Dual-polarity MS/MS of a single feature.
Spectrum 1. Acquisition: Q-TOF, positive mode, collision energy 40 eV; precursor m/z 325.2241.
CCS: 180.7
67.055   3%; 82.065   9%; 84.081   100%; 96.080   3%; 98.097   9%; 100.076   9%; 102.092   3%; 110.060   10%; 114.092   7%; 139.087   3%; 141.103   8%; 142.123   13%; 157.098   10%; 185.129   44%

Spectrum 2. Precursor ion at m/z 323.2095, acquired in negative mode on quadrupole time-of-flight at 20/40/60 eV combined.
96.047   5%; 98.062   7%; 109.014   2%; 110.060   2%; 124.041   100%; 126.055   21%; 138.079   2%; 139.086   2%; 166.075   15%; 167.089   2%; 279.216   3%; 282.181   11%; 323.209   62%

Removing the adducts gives 324.2168 from 325.2241 as [M+H]+; 324.2168 from 323.2095 as [M-H]-.
{"formula": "C16H28N4O3", "fragments": "from the [M+H]+ precursor, 185.129 C9H17N2O2+, 157.098 C7H13N2O2+, 142.123 C8H16NO+, 110.060 C6H8NO+, 84.081 C5H10N+", "smiles": "Cc1noc(C(C)C)c1NC(=O)N1CCC(N(C)CCO)C1C"}
